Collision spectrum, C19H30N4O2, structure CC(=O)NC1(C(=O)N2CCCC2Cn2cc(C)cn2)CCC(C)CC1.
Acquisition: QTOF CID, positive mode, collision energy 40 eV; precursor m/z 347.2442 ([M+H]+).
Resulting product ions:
84.081 80 C5H10N+
95.086 5 C7H11+
112.077 8 C6H10NO+
112.113 100 C7H14N+
154.123 26 C9H16NO+
166.135 34 C9H16N3+
